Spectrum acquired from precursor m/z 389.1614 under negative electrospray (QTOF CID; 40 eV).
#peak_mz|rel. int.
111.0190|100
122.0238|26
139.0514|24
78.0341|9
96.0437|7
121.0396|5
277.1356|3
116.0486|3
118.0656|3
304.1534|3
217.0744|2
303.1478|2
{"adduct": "[M-H]-", "formula": "C22H22N4O3", "smiles": "O=C1NC(=O)C2(CC(C(=O)Nc3ccccc3CN3CCc4ccccc43)C2)N1"}
